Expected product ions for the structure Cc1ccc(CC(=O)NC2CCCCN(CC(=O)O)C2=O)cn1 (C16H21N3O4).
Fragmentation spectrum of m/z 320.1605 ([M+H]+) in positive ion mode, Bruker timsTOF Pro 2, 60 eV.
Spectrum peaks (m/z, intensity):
<mz_array>68.050 70.066 77.039 79.055 83.073 84.081 86.060 92.050 96.081 98.097 106.066 107.073 114.055 114.092 134.061 142.087 152.071</mz_array>
<intensity_array>3 5 33 26 5 44 4 5 32 5 93 47 14 8 100 35 6</intensity_array>
